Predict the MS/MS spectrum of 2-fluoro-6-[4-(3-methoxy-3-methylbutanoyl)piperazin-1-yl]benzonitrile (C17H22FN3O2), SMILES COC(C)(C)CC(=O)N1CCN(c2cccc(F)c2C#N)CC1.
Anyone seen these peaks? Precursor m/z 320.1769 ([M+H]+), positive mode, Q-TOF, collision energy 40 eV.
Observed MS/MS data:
70.0287/19, 83.0495/20, 148.0561/9, 151.0672/15, 162.0714/16, 163.0671/100, 175.0678/12, 176.0749/17, 177.0814/12, 188.1082/9, 189.0838/27, 190.0783/83, 192.0837/19, 204.0936/40, 206.1099/75, 232.0887/51
Collision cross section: 174.1
